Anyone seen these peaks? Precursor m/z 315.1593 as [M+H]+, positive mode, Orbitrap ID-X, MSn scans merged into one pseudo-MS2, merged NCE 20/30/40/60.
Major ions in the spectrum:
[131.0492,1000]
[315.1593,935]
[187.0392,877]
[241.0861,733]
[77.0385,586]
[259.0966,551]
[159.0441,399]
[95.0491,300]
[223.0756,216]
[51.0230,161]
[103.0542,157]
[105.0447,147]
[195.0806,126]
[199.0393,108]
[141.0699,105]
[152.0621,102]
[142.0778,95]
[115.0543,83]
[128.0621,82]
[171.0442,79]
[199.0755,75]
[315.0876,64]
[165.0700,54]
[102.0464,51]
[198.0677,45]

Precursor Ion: C19H23O4+
Diagnostic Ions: 77.0385 = phenyl
Formula: C19H22O4
Rdbe: 9
Name: 2-(2-hydroxypropan-2-yl)-9-(3-methylbut-2-enyl)-2,3-dihydrofuro[3,2-g]chromen-7-one
Smiles: CC(C)=CCc1c2c(cc3ccc(=O)oc13)CC(C(C)(C)O)O2
